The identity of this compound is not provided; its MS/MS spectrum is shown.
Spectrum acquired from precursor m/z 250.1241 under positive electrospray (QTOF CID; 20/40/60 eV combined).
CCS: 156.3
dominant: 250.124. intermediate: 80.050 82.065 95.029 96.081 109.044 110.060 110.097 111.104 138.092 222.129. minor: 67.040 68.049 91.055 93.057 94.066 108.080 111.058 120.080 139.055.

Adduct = [M+H-NH3]+
Neutral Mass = 266.1431
Formula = C14H19FN2O2
Rdbe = 6
Name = 1-[2-(4-fluorophenoxy)ethyl]piperidine-4-carboxamide
Smiles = NC(=O)C1CCN(CCOc2ccc(F)cc2)CC1
